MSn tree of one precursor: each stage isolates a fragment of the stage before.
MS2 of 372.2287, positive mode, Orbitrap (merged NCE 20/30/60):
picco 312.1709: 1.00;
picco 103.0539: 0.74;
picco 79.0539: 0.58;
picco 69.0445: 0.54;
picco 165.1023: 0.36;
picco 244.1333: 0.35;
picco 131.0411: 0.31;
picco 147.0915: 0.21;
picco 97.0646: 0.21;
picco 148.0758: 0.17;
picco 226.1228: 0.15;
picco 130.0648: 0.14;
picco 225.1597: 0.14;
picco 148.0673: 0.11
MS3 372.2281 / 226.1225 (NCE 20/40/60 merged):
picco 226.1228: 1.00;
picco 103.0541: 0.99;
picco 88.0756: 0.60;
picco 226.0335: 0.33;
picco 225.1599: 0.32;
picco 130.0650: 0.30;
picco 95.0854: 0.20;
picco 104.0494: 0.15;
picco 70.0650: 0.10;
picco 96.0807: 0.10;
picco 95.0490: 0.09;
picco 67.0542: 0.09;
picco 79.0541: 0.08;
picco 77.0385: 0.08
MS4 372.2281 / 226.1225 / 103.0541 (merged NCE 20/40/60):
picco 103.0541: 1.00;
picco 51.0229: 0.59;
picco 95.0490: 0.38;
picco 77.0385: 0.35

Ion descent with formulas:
C21H30N3O3+, minus C6H14N2O2 gives C15H16NO+, minus C7H9NO gives C8H7+
ADDUCT: [M+H]+
FORMULA: C21H29N3O3
SMILES: n1(CC2CC(O)C(NC(=O)Cc3ccccc3COC(C)C)C2)cccn1
